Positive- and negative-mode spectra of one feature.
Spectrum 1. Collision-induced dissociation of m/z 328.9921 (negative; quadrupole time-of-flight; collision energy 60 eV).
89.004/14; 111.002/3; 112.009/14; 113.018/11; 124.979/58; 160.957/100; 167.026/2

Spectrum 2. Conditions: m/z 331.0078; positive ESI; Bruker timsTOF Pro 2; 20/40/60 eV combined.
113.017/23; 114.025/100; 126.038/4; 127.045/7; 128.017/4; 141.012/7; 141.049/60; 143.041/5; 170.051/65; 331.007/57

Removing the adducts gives 329.9994 from 328.9921 as [M-H]-, 330.0005 from 331.0078 as [M+H]+.
Top-ranked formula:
C13H12Cl2N2O2S
Write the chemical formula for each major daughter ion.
from the [M-H]- precursor, 160.957 C6H3Cl2O-; 124.979 C6H2ClO-; 113.018 C4H5N2S-; 112.009 C6H5Cl-; 89.004 C6HO-
Suggested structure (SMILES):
Cc1ncsc1NC(=O)C(C)Oc1ccc(Cl)cc1Cl
